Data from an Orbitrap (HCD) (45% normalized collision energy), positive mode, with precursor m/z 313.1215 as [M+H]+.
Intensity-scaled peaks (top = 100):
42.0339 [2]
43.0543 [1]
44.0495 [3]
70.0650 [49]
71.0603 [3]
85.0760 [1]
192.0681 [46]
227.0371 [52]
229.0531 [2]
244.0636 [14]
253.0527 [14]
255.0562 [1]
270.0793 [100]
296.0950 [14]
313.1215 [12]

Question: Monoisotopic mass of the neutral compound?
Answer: 312.1142
Question: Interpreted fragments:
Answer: 270.0793 C15H13ClN3+, 227.0371 C13H8ClN2+, 70.0650 C4H8N+
Question: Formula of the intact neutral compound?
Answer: C17H17ClN4
Question: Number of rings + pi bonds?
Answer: 11
Question: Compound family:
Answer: Dibenzodiazepines
Question: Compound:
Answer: N-Desmethylclozapine
Question: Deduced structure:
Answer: Clc1ccc2c(c1)N=C(N1CCNCC1)c1ccccc1N2
